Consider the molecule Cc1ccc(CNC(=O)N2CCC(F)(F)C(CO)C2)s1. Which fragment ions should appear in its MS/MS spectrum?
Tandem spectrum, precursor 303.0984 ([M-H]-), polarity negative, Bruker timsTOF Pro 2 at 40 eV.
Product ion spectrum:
- major (above 30% of base peak): 126.038 [C6H8NS-] 110.041 [C6H5FN-] 100.057 [C5H7FN-] 97.012 [C5H5S-] 92.051 80.051 [C5H6N-]
- moderate (5-30%): 199.088 183.057 147.057 130.067 [C6H9FNO-] 123.057 [C6H7N2O-] 122.049 [C6H6N2O-] 112.057 [C6H7FN-] 110.061 [C6H8NO-] 109.012 [C6H5S-] 106.030
